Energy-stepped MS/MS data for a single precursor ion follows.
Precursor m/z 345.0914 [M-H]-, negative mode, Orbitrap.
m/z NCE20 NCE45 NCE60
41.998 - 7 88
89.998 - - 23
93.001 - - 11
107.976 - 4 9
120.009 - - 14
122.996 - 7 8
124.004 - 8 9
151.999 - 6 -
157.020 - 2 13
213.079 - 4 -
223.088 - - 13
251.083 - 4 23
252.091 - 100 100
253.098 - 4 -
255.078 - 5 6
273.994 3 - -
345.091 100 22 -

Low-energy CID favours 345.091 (C17H17N2O4S-), whereas high-energy CID favours 252.091 (C15H12N2O2-).
1. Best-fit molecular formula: C17H18N2O4S
2. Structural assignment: CCS(=O)(=O)c1c[nH]c(=O)c(C(=O)N2CCCc3ccccc32)c1
